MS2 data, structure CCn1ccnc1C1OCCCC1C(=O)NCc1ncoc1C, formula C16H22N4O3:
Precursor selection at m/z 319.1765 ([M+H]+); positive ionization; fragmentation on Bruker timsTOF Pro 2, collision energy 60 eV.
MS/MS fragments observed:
mz,INTENSITY
181.134,22
135.092,68
134.084,22
133.077,40
121.077,100
119.061,34
111.045,27
109.076,24
107.061,56
106.053,21
82.053,41
81.046,35
Ion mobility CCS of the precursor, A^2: 171.3
